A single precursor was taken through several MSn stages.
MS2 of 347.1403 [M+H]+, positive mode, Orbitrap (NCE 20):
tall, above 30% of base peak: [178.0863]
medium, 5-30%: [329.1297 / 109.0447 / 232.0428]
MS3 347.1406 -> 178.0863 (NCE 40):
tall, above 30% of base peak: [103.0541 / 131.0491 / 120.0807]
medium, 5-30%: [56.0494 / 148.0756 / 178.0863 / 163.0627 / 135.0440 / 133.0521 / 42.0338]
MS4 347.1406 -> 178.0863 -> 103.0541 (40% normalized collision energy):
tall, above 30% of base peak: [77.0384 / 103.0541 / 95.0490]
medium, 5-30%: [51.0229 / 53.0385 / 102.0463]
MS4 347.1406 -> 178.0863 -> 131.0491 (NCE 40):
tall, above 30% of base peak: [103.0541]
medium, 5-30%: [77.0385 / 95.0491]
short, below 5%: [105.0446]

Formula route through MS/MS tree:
C18H20FN2O4+ -(C8H8FNO2)-> C10H12NO2+ -(C2H5NO2)-> C8H7+
C18H20FN2O4+ -(C8H8FNO2)-> C10H12NO2+ -(CH5NO)-> C9H7O+
Question: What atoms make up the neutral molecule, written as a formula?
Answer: C18H19FN2O4
Question: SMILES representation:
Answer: CC(O)(CNC(=O)NCc1ccc(F)cc1)c1ccc2c(c1)OCO2
